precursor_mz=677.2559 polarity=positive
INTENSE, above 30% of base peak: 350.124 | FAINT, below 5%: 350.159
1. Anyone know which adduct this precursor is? [2M+Na]+
2. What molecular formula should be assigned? C16H17N5O3
3. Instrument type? Bruker timsTOF Pro 2
4. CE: 60 eV
5. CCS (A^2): 262.4
